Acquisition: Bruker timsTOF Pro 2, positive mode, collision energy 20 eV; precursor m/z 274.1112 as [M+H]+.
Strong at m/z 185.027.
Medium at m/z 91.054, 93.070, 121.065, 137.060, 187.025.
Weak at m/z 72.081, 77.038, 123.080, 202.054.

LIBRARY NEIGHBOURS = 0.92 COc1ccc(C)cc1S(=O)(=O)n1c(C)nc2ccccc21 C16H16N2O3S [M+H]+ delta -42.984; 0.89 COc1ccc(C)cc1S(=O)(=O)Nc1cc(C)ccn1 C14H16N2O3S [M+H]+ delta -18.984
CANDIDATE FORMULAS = C11H17FN3O2P (-1.2 ppm), C12H19NO4S (+1.6 ppm), C9H20FNO5S (-2.6 ppm); 24 CHNOPSFCl formulas within 10 ppm
FORMULA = C12H19NO4S
FRAGMENTS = 185.027 C8H9O3S+, 93.070 C7H9+, 91.054 C7H7+
SMILES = CCC(CO)NS(=O)(=O)c1cc(C)ccc1OC
